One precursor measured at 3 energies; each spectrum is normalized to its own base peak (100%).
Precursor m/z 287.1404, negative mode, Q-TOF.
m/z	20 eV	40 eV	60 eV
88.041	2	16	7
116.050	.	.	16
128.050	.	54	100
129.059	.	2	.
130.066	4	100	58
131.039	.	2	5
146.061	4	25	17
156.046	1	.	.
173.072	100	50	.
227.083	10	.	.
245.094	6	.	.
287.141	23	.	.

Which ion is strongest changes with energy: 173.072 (C10H9N2O-) at the low end, 128.050 (C9H6N-) at the high end.
ADDUCT: [M-H]-
FRAGMENTS: 227.083 C13H11N2O2-; 173.072 C10H9N2O-; 130.066 C9H8N-; 128.050 C9H6N-; 116.050 C8H6N-; 88.041 C3H6NO2-
FORMULA: C16H20N2O3
SMILES: CC(C)OC(=O)CCNC(=O)Cc1c[nH]c2ccccc12
NAME: propan-2-yl 3-[2-(1H-indol-3-yl)acetamido]propanoate
